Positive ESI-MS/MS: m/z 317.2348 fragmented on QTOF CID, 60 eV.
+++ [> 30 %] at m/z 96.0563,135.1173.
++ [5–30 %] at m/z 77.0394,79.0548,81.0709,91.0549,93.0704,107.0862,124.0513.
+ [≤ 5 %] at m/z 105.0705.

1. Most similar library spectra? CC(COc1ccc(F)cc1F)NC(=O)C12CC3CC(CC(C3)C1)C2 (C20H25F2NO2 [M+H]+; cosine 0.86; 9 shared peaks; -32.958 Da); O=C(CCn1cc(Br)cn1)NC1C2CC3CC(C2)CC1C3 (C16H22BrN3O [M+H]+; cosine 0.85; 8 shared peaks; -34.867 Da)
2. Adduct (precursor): [M+H]+
3. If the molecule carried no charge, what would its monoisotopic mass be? 316.2263
4. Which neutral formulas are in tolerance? C18H28N4O (+3.8 ppm), C13H28F4N4 (+7.9 ppm), C17H32O5 (+8.1 ppm); 10 CHNOPSFCl formulas within 10 ppm
5. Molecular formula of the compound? C18H28N4O
6. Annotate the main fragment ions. 135.1173 C10H15+; 124.0513 C5H6N3O+; 107.0862 C8H11+; 96.0563 C4H6N3+; 93.0704 C7H9+
7. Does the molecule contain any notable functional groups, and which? amide
8. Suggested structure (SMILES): CCC(NC(=O)CCc1nnc[nH]1)C12CC3CC(CC(C3)C1)C2
